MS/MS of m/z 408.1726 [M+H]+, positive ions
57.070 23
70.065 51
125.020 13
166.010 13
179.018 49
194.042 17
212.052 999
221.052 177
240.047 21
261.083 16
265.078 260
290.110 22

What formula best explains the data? C20H23F2N3O4. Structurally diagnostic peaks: 57.070 = butyl cation. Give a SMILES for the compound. c1(C(=O)N2CCN(C(=O)OC(C)(C)C)CC2)cc(OC)c2cc(F)cc(F)c2n1. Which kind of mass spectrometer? Orbitrap ID-X. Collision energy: NCE 60.
